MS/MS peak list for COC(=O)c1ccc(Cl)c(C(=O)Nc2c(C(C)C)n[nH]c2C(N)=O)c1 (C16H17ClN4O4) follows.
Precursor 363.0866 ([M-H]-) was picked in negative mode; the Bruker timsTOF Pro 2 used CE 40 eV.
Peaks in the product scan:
big peaks [> 30 %]:
150.067
mid-size peaks [5–30 %]:
149.083, 175.063, 193.072, 241.047, 284.105
small peaks [≤ 5 %]:
135.043, 197.085, 225.090, 266.043, 268.072, 345.076
Collision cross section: 197.3
